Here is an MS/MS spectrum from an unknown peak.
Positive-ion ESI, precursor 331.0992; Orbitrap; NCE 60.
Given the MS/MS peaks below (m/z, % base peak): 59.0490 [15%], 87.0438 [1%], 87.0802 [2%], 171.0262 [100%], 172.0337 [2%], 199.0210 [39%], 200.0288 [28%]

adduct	[M+H]+
formula	C18H18O4S
groups	ester; benzene ring; thiophene
smiles	CCOC(=O)C(C)(C)Oc1cccc2c3ccccc3[s+]([O-])c12
